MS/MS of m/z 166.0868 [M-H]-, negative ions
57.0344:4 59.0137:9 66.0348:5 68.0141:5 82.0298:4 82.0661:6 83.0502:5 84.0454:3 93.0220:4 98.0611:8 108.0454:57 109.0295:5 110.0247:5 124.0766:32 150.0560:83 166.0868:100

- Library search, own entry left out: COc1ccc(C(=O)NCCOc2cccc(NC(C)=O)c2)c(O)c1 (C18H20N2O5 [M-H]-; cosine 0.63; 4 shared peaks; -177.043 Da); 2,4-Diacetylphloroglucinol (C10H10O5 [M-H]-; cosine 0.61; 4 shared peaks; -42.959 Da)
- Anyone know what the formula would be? C9H13NO2
- What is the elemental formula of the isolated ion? C9H12NO2-
- Exercise: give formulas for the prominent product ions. 150.0560 C8H8NO2-, 124.0766 C7H10NO-, 110.0247 C5H4NO2-, 108.0454 C6H6NO-, 98.0611 C5H8NO-, 83.0502 C5H7O-, 82.0661 C5H8N-, 66.0348 C4H4N-
- MS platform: Orbitrap ID-X, MSn scans merged into one pseudo-MS2
- Energy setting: NCE 20/40/45/60 merged
